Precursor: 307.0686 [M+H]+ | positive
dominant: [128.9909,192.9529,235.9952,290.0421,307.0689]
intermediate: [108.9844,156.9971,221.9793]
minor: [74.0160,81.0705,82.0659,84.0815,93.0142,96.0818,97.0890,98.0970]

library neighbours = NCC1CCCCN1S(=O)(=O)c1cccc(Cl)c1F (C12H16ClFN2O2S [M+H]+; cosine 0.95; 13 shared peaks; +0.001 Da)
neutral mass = 306.0605
candidate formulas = C12H16ClFN2O2S (+2.7 ppm), C10H21ClFO3PS (-2.7 ppm), C11H11N6O3P (-5.6 ppm); 76 CHNOPSFCl formulas within 10 ppm
formula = C12H16ClFN2O2S
neutral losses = H3N (ammonia) to 290.0421
smiles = NCC1CCCCN1S(=O)(=O)c1ccc(F)c(Cl)c1
name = 1-[1-(3-chloro-4-fluorobenzenesulfonyl)piperidin-2-yl]methanamine
instrument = Bruker timsTOF Pro 2
collision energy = stepped 20/40/60 eV
ccs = 168.5
